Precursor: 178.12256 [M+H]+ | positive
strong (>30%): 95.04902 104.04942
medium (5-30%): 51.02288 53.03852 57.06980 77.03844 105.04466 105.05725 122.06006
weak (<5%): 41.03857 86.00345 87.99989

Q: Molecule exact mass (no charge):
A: 177.1154
Q: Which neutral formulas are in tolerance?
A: C11H15NO (-0.5 ppm)
Q: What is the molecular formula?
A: C11H15NO
Q: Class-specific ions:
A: 77.03844 = phenyl, 57.06980 = butyl cation
Q: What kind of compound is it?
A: Benzene and substituted derivatives
Q: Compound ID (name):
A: n-tert-butyl-alpha-phenylnitrone
Q: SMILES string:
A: CC(C)(C)[N+]([O-])=Cc1ccccc1
Q: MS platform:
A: Orbitrap ID-X
Q: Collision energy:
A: NCE 60
